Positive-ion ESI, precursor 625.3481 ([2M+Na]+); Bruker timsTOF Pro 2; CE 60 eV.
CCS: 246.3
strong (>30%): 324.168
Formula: C17H23N3O2
Rdbe: 8
